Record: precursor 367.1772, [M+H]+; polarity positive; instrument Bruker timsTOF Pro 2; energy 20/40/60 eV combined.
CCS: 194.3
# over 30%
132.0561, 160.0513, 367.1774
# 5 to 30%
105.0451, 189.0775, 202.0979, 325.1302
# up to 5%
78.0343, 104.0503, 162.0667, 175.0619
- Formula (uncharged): C20H22N4O3
- Structure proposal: O=C(NCC(C(=O)O)c1ccccc1)c1cc2cnn(C(C)C)c2nc1C
